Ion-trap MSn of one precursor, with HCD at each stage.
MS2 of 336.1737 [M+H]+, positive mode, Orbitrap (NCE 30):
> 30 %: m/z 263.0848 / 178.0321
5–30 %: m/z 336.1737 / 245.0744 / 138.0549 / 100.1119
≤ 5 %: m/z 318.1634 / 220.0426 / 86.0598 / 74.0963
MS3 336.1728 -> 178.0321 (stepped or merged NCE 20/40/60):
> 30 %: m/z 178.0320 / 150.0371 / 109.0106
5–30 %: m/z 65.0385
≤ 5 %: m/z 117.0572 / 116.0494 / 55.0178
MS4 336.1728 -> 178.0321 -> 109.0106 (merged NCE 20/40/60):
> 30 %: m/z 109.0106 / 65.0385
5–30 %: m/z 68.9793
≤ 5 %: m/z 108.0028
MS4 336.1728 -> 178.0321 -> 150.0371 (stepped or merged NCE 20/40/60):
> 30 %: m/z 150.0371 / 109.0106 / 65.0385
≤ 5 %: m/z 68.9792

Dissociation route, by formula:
C17H26N3O2S+ -(C8H18N2O)-> C9H8NOS+ -(C3H3NO)-> C6H5S+
C17H26N3O2S+ -(C8H18N2O)-> C9H8NOS+ -(CO)-> C8H8NS+
FORMULA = C17H25N3O2S
SMILES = CCN(CC)CCNC(=O)CC1CSc2ccccc2NC1=O
